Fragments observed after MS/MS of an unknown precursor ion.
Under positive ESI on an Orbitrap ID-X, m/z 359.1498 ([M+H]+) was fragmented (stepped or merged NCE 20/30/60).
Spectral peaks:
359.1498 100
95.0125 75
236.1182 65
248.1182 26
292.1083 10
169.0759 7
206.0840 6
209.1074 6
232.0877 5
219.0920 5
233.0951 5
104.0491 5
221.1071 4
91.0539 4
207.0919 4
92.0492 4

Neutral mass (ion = [M+H]+): 359.1498 - 1.0073 = 358.1425 Da.
Of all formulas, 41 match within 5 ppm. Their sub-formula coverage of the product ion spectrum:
C11H16F2N10O2 -0.1 ppm, 100%
C13H22N6O4S +0.6 ppm, 97%
C21H18N4O2 -1.3 ppm, 100%
C12H20FN8O2P -1.6 ppm, 100%
C18H19FN4O3 -4.5 ppm, 96%
Tie-break: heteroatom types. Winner C21H18N4O2 (-1.3 ppm, RDBE 15); runner-up C11H16F2N10O2 needs more element kinds.
Fragments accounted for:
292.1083 C17H14N3O2+, loss of C4H5N
248.1182 C16H14N3+, loss of C5H5NO2
236.1182 C15H14N3+, loss of C6H5NO2
169.0759 C11H9N2+, loss of C10H10N2O2
95.0125 C5H3O2+, loss of C16H16N4
Identified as N1(C(=O)c2ccco2)Cc2nn(-c3ccccc3C)c(-n3cccc3)c2C1 (molecular formula C21H18N4O2).
